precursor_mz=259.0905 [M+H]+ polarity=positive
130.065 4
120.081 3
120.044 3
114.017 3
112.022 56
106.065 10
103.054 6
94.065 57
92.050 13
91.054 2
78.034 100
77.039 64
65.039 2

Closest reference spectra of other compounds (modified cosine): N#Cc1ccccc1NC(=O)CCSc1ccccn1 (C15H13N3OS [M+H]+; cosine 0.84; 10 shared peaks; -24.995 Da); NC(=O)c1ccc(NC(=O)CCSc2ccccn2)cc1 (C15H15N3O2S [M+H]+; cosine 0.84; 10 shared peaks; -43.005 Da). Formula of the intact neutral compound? C14H14N2OS. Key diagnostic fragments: 77.039 = phenyl. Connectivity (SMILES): O=C(CCSc1ccccn1)Nc1ccccc1. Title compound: N-phenyl-3-(pyridin-2-ylsulfanyl)propanamide. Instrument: Bruker timsTOF Pro 2. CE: 60 eV. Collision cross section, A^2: 157.3.
